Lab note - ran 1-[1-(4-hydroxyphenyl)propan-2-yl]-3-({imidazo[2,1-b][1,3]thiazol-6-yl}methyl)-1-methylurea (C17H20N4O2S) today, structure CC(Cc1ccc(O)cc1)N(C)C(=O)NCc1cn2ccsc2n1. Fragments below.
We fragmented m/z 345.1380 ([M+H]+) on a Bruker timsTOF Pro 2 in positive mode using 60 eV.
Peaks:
moz 77.0389 | height 6 | ann C6H5+
moz 79.0543 | height 3 | ann C6H7+
moz 107.0494 | height 68 | ann C7H7O+
moz 110.0058 | height 2
moz 111.0016 | height 25
moz 135.0805 | height 3 | ann C9H11O+
moz 137.0173 | height 100 | ann C6H5N2S+
